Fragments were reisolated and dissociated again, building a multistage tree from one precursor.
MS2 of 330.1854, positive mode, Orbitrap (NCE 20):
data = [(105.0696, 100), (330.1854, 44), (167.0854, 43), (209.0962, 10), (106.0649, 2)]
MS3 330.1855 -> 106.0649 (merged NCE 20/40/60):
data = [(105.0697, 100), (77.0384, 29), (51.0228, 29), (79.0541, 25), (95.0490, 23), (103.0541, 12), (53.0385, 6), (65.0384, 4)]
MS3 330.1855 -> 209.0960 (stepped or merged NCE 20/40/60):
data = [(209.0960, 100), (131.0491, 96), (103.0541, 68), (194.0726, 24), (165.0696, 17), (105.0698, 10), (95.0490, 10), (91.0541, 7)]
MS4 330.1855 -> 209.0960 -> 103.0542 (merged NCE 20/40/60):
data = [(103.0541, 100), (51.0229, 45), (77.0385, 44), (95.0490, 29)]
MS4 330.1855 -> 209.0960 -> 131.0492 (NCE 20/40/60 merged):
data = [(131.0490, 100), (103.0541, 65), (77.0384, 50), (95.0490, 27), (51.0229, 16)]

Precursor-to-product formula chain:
C23H24NO+ -(C16H16O)-> C7H8N+
C23H24NO+ -(C8H11N)-> C15H13O+ -(C7H6O)-> C8H7+
C23H24NO+ -(C8H11N)-> C15H13O+ -(C6H6)-> C9H7O+
adduct: [M+H]+
formula: C23H23NO
smiles: c1cc(CNC(=O)CC(c2ccccc2)c2ccccc2)ccc1C
